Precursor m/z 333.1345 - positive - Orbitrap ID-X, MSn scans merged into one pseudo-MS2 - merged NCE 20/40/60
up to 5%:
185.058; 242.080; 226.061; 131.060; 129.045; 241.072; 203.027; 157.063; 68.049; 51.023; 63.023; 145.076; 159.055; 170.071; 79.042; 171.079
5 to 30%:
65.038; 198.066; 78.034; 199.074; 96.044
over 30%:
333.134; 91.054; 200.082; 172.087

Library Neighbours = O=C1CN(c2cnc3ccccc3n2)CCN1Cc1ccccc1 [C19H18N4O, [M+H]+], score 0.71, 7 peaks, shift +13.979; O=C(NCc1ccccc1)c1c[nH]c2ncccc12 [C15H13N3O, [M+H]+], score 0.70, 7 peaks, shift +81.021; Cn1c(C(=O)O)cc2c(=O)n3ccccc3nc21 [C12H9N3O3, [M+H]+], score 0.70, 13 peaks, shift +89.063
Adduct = [M+H]+
Formula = C19H16N4O2
Fragments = 242.080 C12H10N4O2+, 226.061 C12H8N3O2+, 200.082 C11H10N3O+, 199.074 C11H9N3O+, 198.066 C11H8N3O+, 185.058 C10H7N3O+, 172.087 C10H10N3+, 91.054 C7H7+
Smiles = Cn1c(C(=O)NCc2ccccc2)cc2c(=O)n3ccccc3nc21
